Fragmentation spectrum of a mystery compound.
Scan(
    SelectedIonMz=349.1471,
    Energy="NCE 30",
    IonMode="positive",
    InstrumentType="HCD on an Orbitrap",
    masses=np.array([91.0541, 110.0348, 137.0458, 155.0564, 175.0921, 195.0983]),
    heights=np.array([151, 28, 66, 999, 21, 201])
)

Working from [M+H]+: M = 349.1471 - 1.0073 = 348.1398 Da.
38 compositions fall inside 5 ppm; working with C17H18F2N4O2 (+0.1 ppm; RDBE 10).
Fragment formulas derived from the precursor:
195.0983 C12H13F2+, loss of C5H6N4O2
155.0564 C5H7N4O2+, loss of C12H12F2
137.0458 C5H5N4O+, loss of C12H14F2O
91.0541 C7H7+, loss of C10H12F2N4O2
Fragments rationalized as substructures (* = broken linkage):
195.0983 *C1(c2ccccc2)CCC(F)(F)CC1
155.0564 *Nc1ncc(C(=O)NO)cn1
137.0458 *NC(=O)c1cnc(N*)nc1
Compound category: Pyrimidines and pyrimidine derivatives
The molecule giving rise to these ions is O=C(NO)c1cnc(NC2(c3ccccc3)CCC(F)(F)CC2)nc1 (C17H18F2N4O2).
